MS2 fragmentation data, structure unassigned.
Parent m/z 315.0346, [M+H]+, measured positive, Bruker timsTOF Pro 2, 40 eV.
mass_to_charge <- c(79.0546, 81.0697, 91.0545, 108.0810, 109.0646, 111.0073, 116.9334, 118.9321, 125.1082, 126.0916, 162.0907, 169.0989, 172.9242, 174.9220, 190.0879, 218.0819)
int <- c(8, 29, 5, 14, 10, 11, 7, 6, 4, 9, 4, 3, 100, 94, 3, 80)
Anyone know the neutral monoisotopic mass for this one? 314.0266. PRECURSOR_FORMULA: C12H16BrN2O3+. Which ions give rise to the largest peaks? 218.0819 C12H12NO3+, 172.9242 C5H2BrO2+, 126.0916 C7H12NO+, 116.9334 C3H2Br+, 109.0646 C7H9O+, 108.0810 C7H10N+, 81.0697 C6H9+, 79.0546 C6H7+. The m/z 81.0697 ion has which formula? C6H9+. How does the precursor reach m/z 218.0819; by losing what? BrH4N. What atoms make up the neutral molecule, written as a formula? C12H15BrN2O3. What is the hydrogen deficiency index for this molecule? 6. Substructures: amide, piperidine, furan, aryl bromide. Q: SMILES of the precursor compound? CC1CCC(C(N)=O)CN1C(=O)c1ccc(Br)o1.
